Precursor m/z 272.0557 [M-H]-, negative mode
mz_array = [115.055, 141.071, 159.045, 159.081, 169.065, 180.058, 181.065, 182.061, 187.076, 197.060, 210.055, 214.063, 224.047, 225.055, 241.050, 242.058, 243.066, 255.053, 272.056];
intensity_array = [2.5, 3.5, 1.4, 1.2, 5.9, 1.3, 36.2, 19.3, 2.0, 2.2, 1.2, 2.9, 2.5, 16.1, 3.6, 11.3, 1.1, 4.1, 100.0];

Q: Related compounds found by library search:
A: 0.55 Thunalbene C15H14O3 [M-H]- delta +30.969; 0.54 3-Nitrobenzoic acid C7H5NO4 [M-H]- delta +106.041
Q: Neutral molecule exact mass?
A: 273.0637
Q: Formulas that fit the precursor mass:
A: C9H11F4NO4 (+2.0 ppm), C14H11NO5 (-2.7 ppm), C8H20NO3PS2 (+2.8 ppm); 12 CHNOPSFCl formulas within 5 ppm
Q: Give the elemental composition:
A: C14H11NO5
Q: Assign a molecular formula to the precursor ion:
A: C14H10NO5-
Q: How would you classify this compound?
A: Benzophenones
Q: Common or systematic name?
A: Tolcapone
Q: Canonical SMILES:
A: Cc1ccc(C(=O)c2cc(O)c(O)c([N+](=O)[O-])c2)cc1
Q: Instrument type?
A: Orbitrap ID-X, MSn scans merged into one pseudo-MS2
Q: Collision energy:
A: NCE 20/40/45/60 merged
